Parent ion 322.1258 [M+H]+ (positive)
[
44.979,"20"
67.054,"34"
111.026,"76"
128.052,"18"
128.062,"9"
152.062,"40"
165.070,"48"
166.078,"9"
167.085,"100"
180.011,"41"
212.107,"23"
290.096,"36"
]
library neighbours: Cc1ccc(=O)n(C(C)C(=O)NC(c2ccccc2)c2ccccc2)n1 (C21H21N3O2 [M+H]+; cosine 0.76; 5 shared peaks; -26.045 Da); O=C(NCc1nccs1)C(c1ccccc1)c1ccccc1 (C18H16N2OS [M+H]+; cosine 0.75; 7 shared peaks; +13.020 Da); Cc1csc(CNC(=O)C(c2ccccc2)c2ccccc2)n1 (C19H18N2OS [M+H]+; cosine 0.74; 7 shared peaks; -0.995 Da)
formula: C20H19NOS
precursor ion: C20H20NOS+
fragments: 167.085 C13H11+; 165.070 C13H9+; 111.026 C6H7S+
rdbe: 12
smiles: O=C(Cc1ccc(-c2ccccc2)cc1)NCCc1cccs1
instrument: Orbitrap ID-X, MSn scans merged into one pseudo-MS2
collision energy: merged NCE 20/30/40/60
